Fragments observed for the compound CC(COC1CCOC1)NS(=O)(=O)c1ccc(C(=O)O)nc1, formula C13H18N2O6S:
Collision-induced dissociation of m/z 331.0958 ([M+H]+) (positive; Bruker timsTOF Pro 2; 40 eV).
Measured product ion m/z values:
BEGIN PEAKS
peak_mz 69.033; RelativeIntensity 25; assignment C4H5O+
peak_mz 71.049; RelativeIntensity 49; assignment C4H7O+
peak_mz 94.029; RelativeIntensity 35; assignment C5H4NO+
peak_mz 122.024; RelativeIntensity 100; assignment C6H4NO2+
peak_mz 138.022; RelativeIntensity 24; assignment C3H8NO3S+
peak_mz 157.007; RelativeIntensity 25; assignment C5H5N2O2S+
peak_mz 181.098; RelativeIntensity 31
peak_mz 215.049; RelativeIntensity 22; assignment C8H11N2O3S+
END PEAKS
CCS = 169.0
